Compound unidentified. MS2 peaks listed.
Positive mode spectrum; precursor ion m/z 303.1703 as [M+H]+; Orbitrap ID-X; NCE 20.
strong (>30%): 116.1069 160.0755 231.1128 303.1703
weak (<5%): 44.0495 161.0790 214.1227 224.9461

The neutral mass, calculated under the [M+H]+ assumption, is 303.1703 - 1.0073 = 302.1630 Da.
Within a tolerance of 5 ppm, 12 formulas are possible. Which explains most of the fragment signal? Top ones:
C17H22N2O3 -0.1 ppm, 98%
C8H24FN6O3P -0.4 ppm, 98%
C9H24ClFN6O2 -1.0 ppm, 63%
C12H23ClN6O +2.8 ppm, 63%
C11H23N6O2P +3.4 ppm, 63%
Rather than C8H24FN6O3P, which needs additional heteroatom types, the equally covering C17H22N2O3 is selected (-0.1 ppm, RDBE 8).
Top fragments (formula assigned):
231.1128 C13H15N2O2+, loss of C4H8O
160.0755 C10H10NO+, loss of C7H13NO2
116.1069 C6H14NO+, loss of C11H9NO2
Fragmentation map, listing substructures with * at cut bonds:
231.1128 *CCN(*)C(=O)Cc1c[nH]c2cccc(OC)c12
160.0755 *Cc1c[nH]c2cccc(OC)c12
116.1069 *N1CCOCC1(C)C
Structure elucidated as COc1cccc2[nH]cc(CC(=O)N3CCOCC3(C)C)c12; its formula is C17H22N2O3.
